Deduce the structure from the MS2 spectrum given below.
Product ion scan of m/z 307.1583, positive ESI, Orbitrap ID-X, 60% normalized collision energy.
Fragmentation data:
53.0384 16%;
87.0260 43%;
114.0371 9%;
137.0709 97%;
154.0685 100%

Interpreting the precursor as [M+H]+ gives M = 307.1583 - 1.0073, i.e. 306.1510 Da.
Accurate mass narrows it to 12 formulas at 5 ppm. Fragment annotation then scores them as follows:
C15H22N4OS -1.3 ppm, 100%
C12H20F2N4O3 +2.2 ppm, 43%
C17H23ClN2O +3.7 ppm, 43%
C8H19FN10S +3.7 ppm, 63%
Note: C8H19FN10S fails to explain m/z 137.0709, but C15H22N4OS accounts for it as C7H9N2O+.
C15H22N4OS is favoured by the fragmentation data (-1.3 ppm; RDBE 7).
Product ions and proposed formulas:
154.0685 C8H12NS+, loss of C7H11N3O
137.0709 C7H9N2O+, loss of C8H14N2S
114.0371 C5H8NS+, loss of C10H15N3O
Fragment-to-structure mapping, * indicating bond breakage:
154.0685 *C(C)(C)c1nc(C)c(C)s1
137.0709 *C(=O)c1c(C)nn(C)c1C
114.0371 *c1nc(C)c(C)s1
Confirmed: Cc1nc(C(C)(C)NC(=O)c2c(C)nn(C)c2C)sc1C (C15H22N4OS).
